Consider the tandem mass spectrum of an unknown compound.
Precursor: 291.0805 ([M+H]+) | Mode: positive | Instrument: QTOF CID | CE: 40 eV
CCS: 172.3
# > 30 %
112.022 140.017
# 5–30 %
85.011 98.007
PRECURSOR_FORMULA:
C14H15N2O3S+
Major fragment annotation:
140.017 C6H6NOS+; 112.022 C5H6NS+; 98.007 C4H4NS+
Ion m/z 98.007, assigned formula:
C4H4NS+
To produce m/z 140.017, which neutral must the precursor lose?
C8H9NO2
MolecularFormula:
C14H14N2O3S
Elucidated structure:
Cc1cc(NC(=O)CCc2cscn2)ccc1C(=O)O
Identify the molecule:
2-methyl-4-[3-(1,3-thiazol-4-yl)propanamido]benzoic acid
